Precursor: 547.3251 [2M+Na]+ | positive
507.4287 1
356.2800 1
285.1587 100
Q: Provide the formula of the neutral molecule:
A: C15H22N2O2
Q: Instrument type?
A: Bruker timsTOF Pro 2
Q: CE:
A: 40 eV
Q: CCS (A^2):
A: 226.2
